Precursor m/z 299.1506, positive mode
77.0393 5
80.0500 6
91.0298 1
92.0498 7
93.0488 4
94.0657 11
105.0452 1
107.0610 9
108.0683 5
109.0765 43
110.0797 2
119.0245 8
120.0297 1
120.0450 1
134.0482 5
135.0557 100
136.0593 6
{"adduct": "[M+H-NH3]+", "candidate_formulas": "C16H21N5O2 (+1.1 ppm), C12H26FNO7 (+1.7 ppm), C11H22ClN9 (+3.8 ppm), C15H26ClN3O2 (-4.7 ppm); 24 CHNOPSFCl formulas within 10 ppm", "formula": "C16H21N5O2", "smiles": "COc1ccc(CN2CC(C(N)=O)C(c3cnn(C)c3)C2)cn1", "instrument": "Bruker timsTOF Pro 2", "collision_energy": "60 eV", "ccs": "173.8"}
